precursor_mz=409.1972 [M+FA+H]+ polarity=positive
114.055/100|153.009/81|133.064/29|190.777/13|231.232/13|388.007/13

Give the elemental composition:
C19H26N2O5
Formula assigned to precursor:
C20H29N2O7+
Report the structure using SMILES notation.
CCOc1ccccc1C(CC(=O)N1CCC(C)(C(=O)O)C1)NC(C)=O
Instrument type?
Bruker timsTOF Pro 2
Collision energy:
40 eV
CCS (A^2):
191.5
